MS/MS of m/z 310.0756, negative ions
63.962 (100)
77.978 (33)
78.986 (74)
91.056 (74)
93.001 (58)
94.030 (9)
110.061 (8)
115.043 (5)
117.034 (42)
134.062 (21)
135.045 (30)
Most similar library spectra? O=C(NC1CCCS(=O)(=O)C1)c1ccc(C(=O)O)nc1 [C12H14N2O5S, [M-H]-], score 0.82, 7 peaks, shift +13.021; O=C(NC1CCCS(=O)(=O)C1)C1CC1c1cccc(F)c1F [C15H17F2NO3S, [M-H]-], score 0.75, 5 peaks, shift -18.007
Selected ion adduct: [M-H]-
Which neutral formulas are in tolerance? C14H17NO5S (+0.4 ppm), C12H14FN5O2S (-7.5 ppm), C10H13N7O3S (+9.1 ppm); 54 CHNOPSFCl formulas within 10 ppm
What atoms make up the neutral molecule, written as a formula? C14H17NO5S
Propose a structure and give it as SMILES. O=C(Cc1cccc(C(=O)O)c1)NC1CCCS(=O)(=O)C1
Name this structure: 3-{[(1,1-dioxo-1lambda6-thian-3-yl)carbamoyl]methyl}benzoic acid
Instrument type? Bruker timsTOF Pro 2
Energy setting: 60 eV
Collision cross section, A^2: 174.7
